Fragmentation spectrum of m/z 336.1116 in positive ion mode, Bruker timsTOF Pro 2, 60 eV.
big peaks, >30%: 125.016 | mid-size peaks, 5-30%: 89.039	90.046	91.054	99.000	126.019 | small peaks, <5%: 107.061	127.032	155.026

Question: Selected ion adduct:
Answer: [M+H]+
Question: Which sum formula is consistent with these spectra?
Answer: C16H18ClN3O3
Question: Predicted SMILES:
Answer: COc1ccc(Cl)cc1CNC(=O)Cn1cc2c(n1)CCOC2
